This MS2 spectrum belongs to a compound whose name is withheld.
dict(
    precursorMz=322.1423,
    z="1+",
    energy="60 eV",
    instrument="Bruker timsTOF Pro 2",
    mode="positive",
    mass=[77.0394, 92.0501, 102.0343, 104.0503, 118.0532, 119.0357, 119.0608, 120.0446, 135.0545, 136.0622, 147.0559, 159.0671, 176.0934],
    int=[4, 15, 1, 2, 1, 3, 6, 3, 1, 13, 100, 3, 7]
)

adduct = [M+H]+
neutral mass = 321.1338
precursor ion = C16H16N7O+
fragments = 176.0934 C8H10N5+; 147.0559 C8H7N2O+; 136.0622 C5H6N5+
diagnostic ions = 136.0622 = protonated adenine, 77.0394 = phenyl
formula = C16H15N7O
groups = aniline nitrogen; benzene ring; imidazole; pyrimidine
smiles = C1CC1n1cnc2c(NCc3ccc4[nH]c(=O)[nH]c4c3)ncnc21
